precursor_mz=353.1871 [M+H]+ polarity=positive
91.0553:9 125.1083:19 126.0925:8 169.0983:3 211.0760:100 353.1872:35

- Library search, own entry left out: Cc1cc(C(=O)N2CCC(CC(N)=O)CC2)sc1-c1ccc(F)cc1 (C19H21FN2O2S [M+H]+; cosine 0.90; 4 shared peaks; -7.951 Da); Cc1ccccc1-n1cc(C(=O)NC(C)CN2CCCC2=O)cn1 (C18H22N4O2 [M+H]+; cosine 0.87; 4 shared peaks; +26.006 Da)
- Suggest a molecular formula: C21H24N2O3
- Diagnostic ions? 91.0553 = benzyl/tropylium
- Resolved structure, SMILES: O=C(NCCCN1CCCC1=O)c1ccc(OCc2ccccc2)cc1
- MS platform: Bruker timsTOF Pro 2
- Which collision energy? 20 eV
- Collision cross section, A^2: 195.9
